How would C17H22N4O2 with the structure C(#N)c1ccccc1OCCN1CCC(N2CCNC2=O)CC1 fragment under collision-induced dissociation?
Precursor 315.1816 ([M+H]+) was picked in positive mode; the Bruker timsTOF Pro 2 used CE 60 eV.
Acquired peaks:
picco 96.082: 1000
picco 146.061: 816
picco 125.072: 573
picco 82.066: 455
picco 83.074: 417
picco 120.045: 382
picco 91.055: 356
picco 110.097: 284
picco 80.051: 169
picco 175.087: 141
picco 108.082: 119
picco 119.050: 115
Ion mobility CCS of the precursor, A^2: 169.7
